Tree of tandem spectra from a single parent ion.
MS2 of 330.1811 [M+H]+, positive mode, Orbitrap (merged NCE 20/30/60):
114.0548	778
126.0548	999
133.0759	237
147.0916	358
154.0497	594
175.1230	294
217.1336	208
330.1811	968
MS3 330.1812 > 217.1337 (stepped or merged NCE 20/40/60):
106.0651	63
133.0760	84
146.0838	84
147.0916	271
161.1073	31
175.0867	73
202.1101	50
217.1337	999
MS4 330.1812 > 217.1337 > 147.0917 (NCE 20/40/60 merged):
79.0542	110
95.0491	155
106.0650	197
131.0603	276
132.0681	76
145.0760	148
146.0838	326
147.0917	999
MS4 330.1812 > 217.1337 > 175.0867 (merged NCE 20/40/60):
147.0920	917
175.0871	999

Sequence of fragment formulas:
C18H24N3O3+ -(C5H7NO2)-> C13H17N2O+ -(C4H6O)-> C9H11N2+
C18H24N3O3+ -(C5H7NO2)-> C13H17N2O+ -(C3H6)-> C10H11N2O+
Chemical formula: C18H23N3O3. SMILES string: Cc1cc(COCC(=O)N2c3ccccc3N(C)CCC2C)no1.
